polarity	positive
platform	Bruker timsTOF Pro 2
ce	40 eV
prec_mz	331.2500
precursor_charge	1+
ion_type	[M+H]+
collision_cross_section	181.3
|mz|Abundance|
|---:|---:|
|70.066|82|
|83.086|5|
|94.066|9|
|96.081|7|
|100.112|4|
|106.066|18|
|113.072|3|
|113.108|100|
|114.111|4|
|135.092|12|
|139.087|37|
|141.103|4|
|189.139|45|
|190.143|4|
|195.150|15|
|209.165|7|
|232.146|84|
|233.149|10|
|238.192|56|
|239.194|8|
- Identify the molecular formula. C19H30N4O
- Enter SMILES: O=C(NC1CCCCC1)NC1CCN(CCc2ccncc2)CC1
